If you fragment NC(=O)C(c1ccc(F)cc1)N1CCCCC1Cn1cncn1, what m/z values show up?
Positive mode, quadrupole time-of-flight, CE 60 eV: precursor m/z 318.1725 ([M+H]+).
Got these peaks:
strong (>30%): 124.0562 [C7H7FN+] 97.0452 [C6H6F+]
medium (5-30%): 98.0967 [C6H12N+] 109.0451 [C7H6F+] 77.0389 [C6H5+]
weak (<5%): 79.0543 [C6H7+] 81.0703 [C6H9+] 82.0655 [C5H8N+] 190.1039 [C12H13FN+] 126.0929 [C7H12NO+]
CCS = 170.1
